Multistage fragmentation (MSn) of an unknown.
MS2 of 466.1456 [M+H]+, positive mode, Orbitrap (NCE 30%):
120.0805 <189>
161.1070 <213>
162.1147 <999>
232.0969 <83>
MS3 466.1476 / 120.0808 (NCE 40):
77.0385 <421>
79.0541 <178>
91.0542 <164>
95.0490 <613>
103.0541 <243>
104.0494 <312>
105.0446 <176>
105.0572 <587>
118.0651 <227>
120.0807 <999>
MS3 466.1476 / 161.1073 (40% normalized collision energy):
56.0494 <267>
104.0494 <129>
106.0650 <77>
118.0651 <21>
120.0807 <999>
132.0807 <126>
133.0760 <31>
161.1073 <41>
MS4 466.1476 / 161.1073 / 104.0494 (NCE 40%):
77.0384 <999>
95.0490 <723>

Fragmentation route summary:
C21H28N3O5S2+, minus C13H18N2O5S2 gives C8H10N+
C21H28N3O5S2+, minus C11H15NO5S2 gives C10H13N2+, minus C3H7N gives C7H6N+
1. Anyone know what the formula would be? C21H27N3O5S2
2. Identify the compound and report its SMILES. COc1ccc(N2CCCCS2(=O)=O)cc1S(=O)(=O)N1CCN(c2ccccc2)CC1
